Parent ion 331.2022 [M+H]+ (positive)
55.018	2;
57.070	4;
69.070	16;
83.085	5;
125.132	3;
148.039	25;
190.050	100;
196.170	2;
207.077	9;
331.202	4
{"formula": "C19H26N2O3", "diagnostic_ions": "57.070 = butyl cation", "groups": "amide; benzene ring", "name": "3-(2-oxo-1,3-benzoxazol-3(2H)-yl)-N-(3,3,5-trimethylcyclohexyl)propanamide", "smiles": "CC1CC(NC(=O)CCn2c(=O)oc3ccccc32)CC(C)(C)C1", "instrument": "Orbitrap ID-X", "collision_energy": "NCE 30%"}
